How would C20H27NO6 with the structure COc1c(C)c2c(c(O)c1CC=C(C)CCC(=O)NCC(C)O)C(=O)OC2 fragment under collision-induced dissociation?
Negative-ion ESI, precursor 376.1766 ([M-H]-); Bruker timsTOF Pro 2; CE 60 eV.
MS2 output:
119.050:11[C8H7O-] 158.074:11[C11H10O-] 159.045:12[C10H7O2-] 161.061:15[C10H9O2-] 163.040:12[C9H7O3-] 173.098:19[C12H13O-] 186.068:14[C12H10O2-] 187.077:15[C12H11O2-] 191.035:100[C10H7O4-] 201.092:70[C13H13O2-] 203.035:34 245.082:69[C14H13O4-]
